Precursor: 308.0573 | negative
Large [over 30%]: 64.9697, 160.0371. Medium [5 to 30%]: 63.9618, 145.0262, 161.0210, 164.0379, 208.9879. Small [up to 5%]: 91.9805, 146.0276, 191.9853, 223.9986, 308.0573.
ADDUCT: [M-H]-
NEUTRAL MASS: 309.0646
FORMULA: C12H14F3NO3S
SMILES: O=S(=O)(NCC1CCCO1)c1cccc(C(F)(F)F)c1
INSTRUMENT: Orbitrap ID-X
COLLISION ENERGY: NCE 60
